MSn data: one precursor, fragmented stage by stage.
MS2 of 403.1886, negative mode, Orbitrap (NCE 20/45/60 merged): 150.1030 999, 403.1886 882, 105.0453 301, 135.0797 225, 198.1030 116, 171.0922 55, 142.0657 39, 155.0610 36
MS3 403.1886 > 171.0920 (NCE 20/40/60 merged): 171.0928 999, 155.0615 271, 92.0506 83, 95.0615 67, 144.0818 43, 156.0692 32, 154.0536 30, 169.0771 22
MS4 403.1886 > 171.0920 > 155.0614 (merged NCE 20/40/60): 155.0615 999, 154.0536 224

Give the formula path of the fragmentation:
C22H23N6O2- -(C11H12N4O2)-> C11H11N2- -(CH4)-> C10H7N2-
Adduct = [M-H]-
Formula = C22H24N6O2
Smiles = Cn1nc2c(c1NC(=O)C(=O)N1CCc3c(cnn3-c3ccccc3)C1)CCCC2
